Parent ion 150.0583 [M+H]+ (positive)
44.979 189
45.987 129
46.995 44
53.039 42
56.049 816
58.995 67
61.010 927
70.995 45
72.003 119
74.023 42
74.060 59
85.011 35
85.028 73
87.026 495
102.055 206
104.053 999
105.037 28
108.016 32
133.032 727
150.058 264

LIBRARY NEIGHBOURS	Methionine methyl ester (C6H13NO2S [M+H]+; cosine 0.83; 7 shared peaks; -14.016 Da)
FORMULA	C5H11NO2S
CLASS	Carboxylic acids and derivatives / Amino acids, peptides, and analogues
NP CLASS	Amino acids and Peptides > Small peptides
SMILES	CSCCC(N)C(=O)O
NAME	methionine
REPORTED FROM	Caenorhabditis elegans, Homo sapiens and others
INSTRUMENT	Orbitrap ID-X, MSn scans merged into one pseudo-MS2
COLLISION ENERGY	stepped or merged NCE 15/20/40/60
